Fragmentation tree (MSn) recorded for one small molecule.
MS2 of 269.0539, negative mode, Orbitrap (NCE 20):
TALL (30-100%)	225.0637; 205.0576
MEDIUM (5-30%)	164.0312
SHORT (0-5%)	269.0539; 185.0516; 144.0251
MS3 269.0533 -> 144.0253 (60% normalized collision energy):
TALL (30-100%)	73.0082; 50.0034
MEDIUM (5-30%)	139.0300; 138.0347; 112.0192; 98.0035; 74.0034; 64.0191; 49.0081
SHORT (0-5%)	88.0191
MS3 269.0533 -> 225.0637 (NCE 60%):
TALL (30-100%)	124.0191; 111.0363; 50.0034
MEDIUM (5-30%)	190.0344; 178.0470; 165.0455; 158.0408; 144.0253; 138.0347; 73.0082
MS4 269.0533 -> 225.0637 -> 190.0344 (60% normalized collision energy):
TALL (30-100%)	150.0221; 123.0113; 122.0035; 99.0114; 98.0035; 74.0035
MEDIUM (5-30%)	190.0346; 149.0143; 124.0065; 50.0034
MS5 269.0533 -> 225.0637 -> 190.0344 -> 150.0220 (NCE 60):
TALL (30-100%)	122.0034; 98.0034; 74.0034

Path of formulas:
C12H8F3N2O2- -(CO2)-> C11H8F3N2- -(CH4F)-> C10H4F2N2- -(F2H2)-> C10H2N2-
adduct	[M-H]-
formula	C12H9F3N2O2
smiles	Cc1nn(-c2cccc(F)c2)c(C(F)F)c1C(=O)O
